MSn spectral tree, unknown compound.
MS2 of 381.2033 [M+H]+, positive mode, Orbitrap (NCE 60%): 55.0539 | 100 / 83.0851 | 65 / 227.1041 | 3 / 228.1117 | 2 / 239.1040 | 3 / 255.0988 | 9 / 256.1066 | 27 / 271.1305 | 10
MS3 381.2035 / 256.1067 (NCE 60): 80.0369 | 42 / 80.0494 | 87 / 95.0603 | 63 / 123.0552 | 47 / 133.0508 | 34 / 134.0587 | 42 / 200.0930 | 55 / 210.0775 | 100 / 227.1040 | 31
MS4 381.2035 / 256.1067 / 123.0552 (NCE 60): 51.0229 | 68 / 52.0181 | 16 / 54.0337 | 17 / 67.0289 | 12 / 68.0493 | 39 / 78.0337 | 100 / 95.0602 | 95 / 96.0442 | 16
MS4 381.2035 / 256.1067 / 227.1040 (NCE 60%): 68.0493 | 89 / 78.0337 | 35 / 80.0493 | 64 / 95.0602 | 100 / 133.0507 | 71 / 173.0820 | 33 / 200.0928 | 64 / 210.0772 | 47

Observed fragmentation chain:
C20H25N6O2+, minus C8H13O gives C12H12N6O+, minus CHO gives C11H11N6+
Formula	C20H24N6O2
Smiles	n1cnc2c(cnn2C)c1Nc1ccc(OC)c(NC(=O)C2CCCCC2)c1
